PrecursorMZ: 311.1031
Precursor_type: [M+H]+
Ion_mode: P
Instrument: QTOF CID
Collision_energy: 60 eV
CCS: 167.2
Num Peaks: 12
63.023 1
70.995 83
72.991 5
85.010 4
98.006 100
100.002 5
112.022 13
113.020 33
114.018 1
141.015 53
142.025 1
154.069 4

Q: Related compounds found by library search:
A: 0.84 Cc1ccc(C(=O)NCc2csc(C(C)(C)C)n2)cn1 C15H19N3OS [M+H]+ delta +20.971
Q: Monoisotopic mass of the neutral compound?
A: 310.0951
Q: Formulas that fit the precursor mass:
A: C10H19F4O4P (+0.4 ppm), C17H14N2O4 (+1.5 ppm), C15H16F2N2OS (+2.2 ppm), C10H16F6N2S (+6.4 ppm), C10H19FN4O2S2 (+8.0 ppm); 58 CHNOPSFCl formulas within 10 ppm
Q: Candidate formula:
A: C15H16F2N2OS
Q: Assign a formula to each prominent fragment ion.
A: 154.069 C8H12NS+; 141.015 C7H3F2O+; 113.020 C6H3F2+; 98.006 C4H4NS+
Q: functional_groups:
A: amide, benzene ring, thiazole, aryl fluoride
Q: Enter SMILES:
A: CC(C)(C)c1nc(CNC(=O)c2c(F)cccc2F)cs1
